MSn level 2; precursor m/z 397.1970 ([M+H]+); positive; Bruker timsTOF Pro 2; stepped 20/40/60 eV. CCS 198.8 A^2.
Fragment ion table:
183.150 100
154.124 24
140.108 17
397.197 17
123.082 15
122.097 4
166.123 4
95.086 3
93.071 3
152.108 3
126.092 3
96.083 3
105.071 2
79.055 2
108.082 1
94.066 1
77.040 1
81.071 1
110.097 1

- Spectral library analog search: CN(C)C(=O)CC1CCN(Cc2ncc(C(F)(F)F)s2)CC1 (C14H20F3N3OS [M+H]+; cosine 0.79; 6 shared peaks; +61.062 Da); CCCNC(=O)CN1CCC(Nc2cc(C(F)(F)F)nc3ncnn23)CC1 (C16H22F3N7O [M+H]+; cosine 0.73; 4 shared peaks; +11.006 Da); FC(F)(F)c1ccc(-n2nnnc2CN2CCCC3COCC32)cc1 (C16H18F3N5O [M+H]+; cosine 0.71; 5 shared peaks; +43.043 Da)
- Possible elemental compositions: C18H23F3N6O (+3.0 ppm), C14H30FN6O2PS (+6.2 ppm), C16H29F5O5 (-9.6 ppm); 89 CHNOPSFCl formulas within 10 ppm
- Which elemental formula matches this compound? C18H23F3N6O
- Note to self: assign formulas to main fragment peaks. 183.150 C10H19N2O+, 166.123 C10H16NO+, 154.124 C9H16NO+, 140.108 C8H14NO+, 123.082 C8H11O+
- Structural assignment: NCC1CN(Cc2nnnn2-c2ccc(C(F)(F)F)cc2)CC12CCOCC2
